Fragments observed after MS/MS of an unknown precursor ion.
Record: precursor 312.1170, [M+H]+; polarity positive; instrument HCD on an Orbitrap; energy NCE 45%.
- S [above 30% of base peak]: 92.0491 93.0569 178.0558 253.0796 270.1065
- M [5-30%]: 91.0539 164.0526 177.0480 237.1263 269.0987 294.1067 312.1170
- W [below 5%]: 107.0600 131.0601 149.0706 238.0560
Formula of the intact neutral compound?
C17H17N3OS
Enter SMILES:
CC(=O)N(Cc1cccnc1)c1nc2cc(C)c(C)cc2s1
